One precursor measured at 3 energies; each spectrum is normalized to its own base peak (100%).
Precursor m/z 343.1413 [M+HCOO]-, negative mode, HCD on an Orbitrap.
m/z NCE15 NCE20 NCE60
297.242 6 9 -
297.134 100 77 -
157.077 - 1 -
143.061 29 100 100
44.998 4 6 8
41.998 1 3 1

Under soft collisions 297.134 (C16H17N4O2-) leads; under hard collisions 143.061 (C9H7N2-) leads.
1. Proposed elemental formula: C16H18N4O2
2. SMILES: O=C(NCC(=O)N1CCCC1)Nc1ccc2cnccc2c1
